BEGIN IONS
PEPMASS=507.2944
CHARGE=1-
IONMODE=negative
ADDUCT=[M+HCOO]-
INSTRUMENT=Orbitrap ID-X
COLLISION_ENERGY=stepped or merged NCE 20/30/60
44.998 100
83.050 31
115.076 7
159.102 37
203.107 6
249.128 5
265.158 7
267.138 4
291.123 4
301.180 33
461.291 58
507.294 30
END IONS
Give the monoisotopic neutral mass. 462.2981. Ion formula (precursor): C28H43O8-. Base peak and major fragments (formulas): 461.291 C27H41O6-; 301.180 C19H25O3-; 265.158 C19H21O-; 159.102 C8H15O3-; 83.050 C5H7O-. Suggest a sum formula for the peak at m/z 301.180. C19H25O3-. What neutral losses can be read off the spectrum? CH2O2 (formic acid from the adduct) to 461.291. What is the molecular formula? C27H42O6. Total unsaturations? 7. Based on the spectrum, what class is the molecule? Steroids and steroid derivatives. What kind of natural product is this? Terpenoids; Steroids; Ecdysteroids. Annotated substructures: ketone; alcohol; steroid-type tetracycle. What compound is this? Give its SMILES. CC(C)(O)CCC(O)C(C)(O)C1CC=C2C3=C(CCC21C)C1(C)CC(O)C(O)CC1C(=O)C3. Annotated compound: Podecdysone B. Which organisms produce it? Niedenzuella multiglandulosa.
